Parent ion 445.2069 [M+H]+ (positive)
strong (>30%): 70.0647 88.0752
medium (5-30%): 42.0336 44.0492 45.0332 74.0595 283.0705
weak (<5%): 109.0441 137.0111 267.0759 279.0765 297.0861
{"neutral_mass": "444.2009", "formula": "C22H28N4O6", "fragments": "88.0752 C4H10NO+, 70.0647 C4H8N+, 44.0492 C2H6N+", "rdbe": "11", "name": "mitoxantrone", "smiles": "O=C1c2c(O)ccc(O)c2C(=O)c2c(NCCNCCO)ccc(NCCNCCO)c21", "instrument": "Orbitrap ID-X", "collision_energy": "NCE 60%"}
